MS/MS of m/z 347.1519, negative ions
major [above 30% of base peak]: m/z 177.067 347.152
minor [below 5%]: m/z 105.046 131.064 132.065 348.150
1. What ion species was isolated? [M-H]-
2. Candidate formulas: C20H20N4O2 (+1.6 ppm), C12H21F5N4O2 (+2.0 ppm), C19H25ClN2O2 (-3.7 ppm), C13H25FN6S2 (+7.4 ppm), C12H27ClF2N4OS (+8.5 ppm); 63 CHNOPSFCl formulas within 10 ppm
3. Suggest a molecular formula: C20H20N4O2
4. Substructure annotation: aniline nitrogen, carbamate, benzene ring, pyrazole
5. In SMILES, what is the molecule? C1CN(c2ccc(NCc3cn[nH]c3-c3cccc(C)c3)cc2)C(=O)O1
6. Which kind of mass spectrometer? Bruker timsTOF Pro 2
7. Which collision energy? 20 eV
8. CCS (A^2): 195.7
